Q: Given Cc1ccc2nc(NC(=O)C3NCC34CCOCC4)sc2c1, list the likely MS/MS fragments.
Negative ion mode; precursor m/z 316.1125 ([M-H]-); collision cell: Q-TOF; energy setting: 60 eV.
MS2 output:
163.0333	1000
148.0212	335
136.0209	205
162.0283	103
148.0269	93
Collision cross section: 178.6
